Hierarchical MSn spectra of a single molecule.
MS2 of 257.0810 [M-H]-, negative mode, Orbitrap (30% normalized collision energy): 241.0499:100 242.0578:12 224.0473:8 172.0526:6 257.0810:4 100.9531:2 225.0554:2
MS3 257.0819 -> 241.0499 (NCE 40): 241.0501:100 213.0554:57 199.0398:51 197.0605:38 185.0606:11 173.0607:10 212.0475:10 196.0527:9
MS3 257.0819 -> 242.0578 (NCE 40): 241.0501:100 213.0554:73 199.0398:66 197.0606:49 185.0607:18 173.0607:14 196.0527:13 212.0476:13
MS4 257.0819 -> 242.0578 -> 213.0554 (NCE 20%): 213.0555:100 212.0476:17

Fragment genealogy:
C15H13O4- -(CH4)-> C14H9O4-
C15H13O4- -(CH3)-> C14H10O4- -(CHO)-> C13H9O3-
So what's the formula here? C15H14O4
Identified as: Rhapontigenin
Write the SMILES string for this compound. COc1ccc(C=Cc2cc(O)cc(O)c2)cc1O
